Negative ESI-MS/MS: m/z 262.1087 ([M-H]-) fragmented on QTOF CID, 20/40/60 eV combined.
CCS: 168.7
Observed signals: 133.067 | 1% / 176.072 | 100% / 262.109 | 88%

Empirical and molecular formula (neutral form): C14H17NO4
Peak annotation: 176.072 C10H10NO2-
What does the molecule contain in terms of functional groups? carboxylic acid, amide, benzene ring
Suggested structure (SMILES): CC(CNC(=O)c1ccc2c(c1)CCOC2)C(=O)O
Proper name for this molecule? 3-[(3,4-dihydro-1H-2-benzopyran-6-yl)formamido]-2-methylpropanoic acid
